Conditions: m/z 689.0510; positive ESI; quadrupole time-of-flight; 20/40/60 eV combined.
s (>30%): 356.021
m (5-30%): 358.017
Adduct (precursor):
[2M+Na]+
Enter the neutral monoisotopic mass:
333.0305
Assigned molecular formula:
C13H13F2NO3S2
How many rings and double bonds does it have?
7
